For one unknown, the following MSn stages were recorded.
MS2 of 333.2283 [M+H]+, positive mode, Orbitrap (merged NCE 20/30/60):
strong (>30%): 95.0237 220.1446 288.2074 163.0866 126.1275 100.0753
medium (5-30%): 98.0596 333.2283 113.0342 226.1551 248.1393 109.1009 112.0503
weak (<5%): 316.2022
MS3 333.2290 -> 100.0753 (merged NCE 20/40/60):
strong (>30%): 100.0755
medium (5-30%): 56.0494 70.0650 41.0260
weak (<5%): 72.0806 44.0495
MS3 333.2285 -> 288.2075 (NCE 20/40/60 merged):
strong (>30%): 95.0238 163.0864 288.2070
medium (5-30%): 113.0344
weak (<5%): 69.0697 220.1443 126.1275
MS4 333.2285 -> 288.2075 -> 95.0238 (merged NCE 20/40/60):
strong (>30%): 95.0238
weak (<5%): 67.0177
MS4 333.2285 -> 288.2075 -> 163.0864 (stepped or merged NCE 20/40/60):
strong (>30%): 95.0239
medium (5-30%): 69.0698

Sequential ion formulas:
C18H29N4O2+ -(C13H19N3O)-> C5H10NO+
C18H29N4O2+ -(CH3NO)-> C17H26N3O+ -(C13H23N)-> C4H3N2O+
C18H29N4O2+ -(CH3NO)-> C17H26N3O+ -(C8H15N)-> C9H11N2O+
Formula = C18H28N4O2
Smiles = CC1(C)CCC(NC(=O)c2ccnn2C2CCCC2)(C(N)=O)CC1
